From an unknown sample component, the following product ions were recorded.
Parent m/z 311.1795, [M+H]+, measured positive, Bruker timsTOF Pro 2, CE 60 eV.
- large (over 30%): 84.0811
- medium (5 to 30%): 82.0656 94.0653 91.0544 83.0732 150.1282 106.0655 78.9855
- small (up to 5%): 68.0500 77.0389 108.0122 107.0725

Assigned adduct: [M+H]+. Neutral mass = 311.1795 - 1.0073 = 310.1722 Da.
Entry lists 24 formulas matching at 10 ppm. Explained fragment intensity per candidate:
C14H20F2N6 +1.5 ppm, 97%
C16H26N2O2S +2.3 ppm, 100%
C16H23FN2O3 +9.5 ppm, 97%
Fragment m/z 78.9855 (CH3O2S+) is derivable from C16H26N2O2S only; C14H20F2N6 lacks the atoms for it.
Most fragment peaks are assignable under C16H26N2O2S, so it is kept (+2.3 ppm, RDBE 5).
Formulas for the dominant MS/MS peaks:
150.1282 C10H16N+, loss of C6H11NO2S
106.0655 C7H8N+, loss of C9H19NO2S
94.0653 C6H8N+, loss of C10H19NO2S
91.0544 C7H7+, loss of C9H20N2O2S; benzyl/tropylium
84.0811 C5H10N+, loss of C11H17NO2S; tetrahydropyridinium (piperidine type)
83.0732 C5H9N+, loss of C11H18NO2S
82.0656 C5H8N+, loss of C11H19NO2S
78.9855 CH3O2S+, loss of C15H24N2
68.0500 C4H6N+, loss of C12H21NO2S
Fragment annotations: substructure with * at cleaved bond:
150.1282 *Nc1ccc(CCCC)cc1
106.0655 *Cc1ccc(N*)cc1
94.0653 *Nc1ccc(*)cc1
91.0544 *Cc1ccc(*)cc1
The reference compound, CCCCc1ccc(NC2CCN(S(C)(=O)=O)CC2)cc1, has the formula C16H26N2O2S.
